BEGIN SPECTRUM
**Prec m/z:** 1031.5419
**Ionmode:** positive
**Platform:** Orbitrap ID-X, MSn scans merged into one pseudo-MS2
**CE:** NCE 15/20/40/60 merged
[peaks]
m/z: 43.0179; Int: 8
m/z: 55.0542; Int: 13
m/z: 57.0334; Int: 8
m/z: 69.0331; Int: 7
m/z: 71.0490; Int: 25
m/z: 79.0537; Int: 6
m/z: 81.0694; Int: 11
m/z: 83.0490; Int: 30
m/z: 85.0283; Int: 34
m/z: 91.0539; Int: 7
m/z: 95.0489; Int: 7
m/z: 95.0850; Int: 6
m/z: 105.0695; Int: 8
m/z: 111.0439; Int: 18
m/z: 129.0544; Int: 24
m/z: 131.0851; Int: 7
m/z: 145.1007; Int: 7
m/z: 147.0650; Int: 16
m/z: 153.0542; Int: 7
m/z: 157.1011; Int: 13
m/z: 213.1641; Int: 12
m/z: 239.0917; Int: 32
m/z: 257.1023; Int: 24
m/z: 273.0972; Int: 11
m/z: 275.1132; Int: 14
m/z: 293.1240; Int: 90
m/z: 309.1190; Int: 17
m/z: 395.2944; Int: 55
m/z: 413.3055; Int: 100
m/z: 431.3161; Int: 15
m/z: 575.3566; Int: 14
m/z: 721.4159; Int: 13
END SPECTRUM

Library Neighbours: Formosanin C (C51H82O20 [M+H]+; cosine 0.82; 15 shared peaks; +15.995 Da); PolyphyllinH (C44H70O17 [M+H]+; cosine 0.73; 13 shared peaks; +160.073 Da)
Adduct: [M+H-H2O]+
Formula: C51H84O22
Fragments: 293.1240 C12H21O8+; 129.0544 C6H9O3+; 85.0283 C4H5O2+; 83.0490 C5H7O+; 71.0490 C4H7O+
Rdbe: 10
Np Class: Terpenoids; Steroids
Smiles: COC1(CCC(C)COC2OC(CO)C(O)C(O)C2O)OC2CC3C4CC=C5CC(OC6OC(CO)C(OC7OC(CO)C(O)C7O)C(OC7OC(C)C(O)C(O)C7O)C6O)CCC5(C)C4CCC3(C)C2C1C
Reported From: Paris polyphylla
